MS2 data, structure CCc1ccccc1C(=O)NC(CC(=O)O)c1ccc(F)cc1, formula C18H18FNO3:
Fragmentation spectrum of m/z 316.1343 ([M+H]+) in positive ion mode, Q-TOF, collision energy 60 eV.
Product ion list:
mz,intensity
77.039,83
79.055,74
91.055,12
95.030,4
97.045,78
101.039,5
103.055,58
105.070,100
115.055,20
121.045,6
125.040,23
133.065,33
